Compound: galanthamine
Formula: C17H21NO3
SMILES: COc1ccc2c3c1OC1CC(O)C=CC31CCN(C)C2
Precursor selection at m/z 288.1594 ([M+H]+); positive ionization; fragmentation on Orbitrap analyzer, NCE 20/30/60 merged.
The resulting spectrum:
+++, over 30%: [198.0677 [C13H10O2+] 213.0912 [C14H13O2+] 288.1595 [C17H22NO3+]]
++, 5 to 30%: [55.0179 [C3H3O+] 58.0650 [C3H8N+] 181.0650 [C13H9O+] 182.0730 [C13H10O+] 183.0443 [C12H7O2+] 209.0963 [C15H13O+] 225.0911 [C15H13O2+] 231.1016 [C14H15O3+] 270.1488 [C17H20NO2+]]
+, up to 5%: [170.0728 [C12H10O+] 185.0963 [C13H13O+] 197.0599 [C13H9O2+] 203.1067 [C13H15O2+]]
